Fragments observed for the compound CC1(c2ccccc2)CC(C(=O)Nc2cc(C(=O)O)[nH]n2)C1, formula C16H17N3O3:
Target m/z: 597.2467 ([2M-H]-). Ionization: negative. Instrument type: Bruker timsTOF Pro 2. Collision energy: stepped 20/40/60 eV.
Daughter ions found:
(65.0156, 2)
(188.1085, 21)
(213.1042, 10)
(254.1306, 19)
(298.1204, 100)
